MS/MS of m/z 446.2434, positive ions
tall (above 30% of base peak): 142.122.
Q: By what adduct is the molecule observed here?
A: [M+H]+
Q: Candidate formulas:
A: C24H35ClF3NO (+0.4 ppm), C27H31N3O3 (-0.9 ppm), C17H37F2N5O2S2 (+1.0 ppm), C16H36FN5O6S (-2.0 ppm); 52 CHNOPSFCl formulas within 5 ppm
Q: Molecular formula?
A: C27H31N3O3
Q: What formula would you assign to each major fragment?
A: 142.122 C8H16NO+
Q: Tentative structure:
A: COCCN1C(=O)c2ccccc2C(C(=O)NCCc2c[nH]c3ccccc23)C12CCCC2
Q: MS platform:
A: Orbitrap ID-X
Q: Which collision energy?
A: 20% (normalized)
